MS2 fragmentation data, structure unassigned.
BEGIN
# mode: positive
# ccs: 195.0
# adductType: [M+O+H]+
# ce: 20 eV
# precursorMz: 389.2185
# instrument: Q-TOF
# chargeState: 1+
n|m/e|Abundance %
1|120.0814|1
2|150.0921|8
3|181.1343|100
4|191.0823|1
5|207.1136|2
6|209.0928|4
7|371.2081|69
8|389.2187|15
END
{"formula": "C20H28N4O3", "smiles": "COc1c(C)cnc(CN(C)C(=O)c2c3c(nn2C)C(C)OC(C)C3)c1C"}
